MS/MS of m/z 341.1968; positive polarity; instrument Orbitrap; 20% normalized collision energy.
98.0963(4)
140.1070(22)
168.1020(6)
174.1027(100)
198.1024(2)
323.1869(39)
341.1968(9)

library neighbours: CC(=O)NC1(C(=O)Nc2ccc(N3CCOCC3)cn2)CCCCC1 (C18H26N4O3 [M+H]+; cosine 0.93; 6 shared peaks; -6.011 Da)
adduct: [M+H]+
candidate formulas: C19H32OS2 (+0.2 ppm), C19H24N4O2 (-1.2 ppm), C14H24F4N4O (+2.6 ppm), C16H30F2O3S (+3.4 ppm), C12H29FN6S2 (+4.7 ppm); 19 CHNOPSFCl formulas within 5 ppm
formula: C19H24N4O2
fragments: 323.1869 C19H23N4O+, 174.1027 C10H12N3+, 168.1020 C9H14NO2+, 140.1070 C8H14NO+, 98.0963 C6H12N+
neutral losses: H2O (water) to 323.1869
smiles: CC(=O)NC1(C(=O)Nc2cc(C)n(-c3ccccc3)n2)CCCCC1
